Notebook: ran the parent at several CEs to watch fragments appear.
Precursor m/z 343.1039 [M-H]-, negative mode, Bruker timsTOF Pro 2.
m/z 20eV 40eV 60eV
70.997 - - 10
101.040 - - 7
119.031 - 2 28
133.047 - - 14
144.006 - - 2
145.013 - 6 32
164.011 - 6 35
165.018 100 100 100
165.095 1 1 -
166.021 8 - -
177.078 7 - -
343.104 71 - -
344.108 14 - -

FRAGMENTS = 165.018 C9H6FS-, 164.011 C9H5FS-
FORMULA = C17H17FN4OS
SMILES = C(=O)(NC1CCc2nnc(C)n2C1)c1sc2cccc(F)c2c1C
NAME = 4-fluoro-3-methyl-N-{3-methyl-5H,6H,7H,8H-[1,2,4]triazolo[4,3-a]pyridin-6-yl}-1-benzothiophene-2-carboxamide
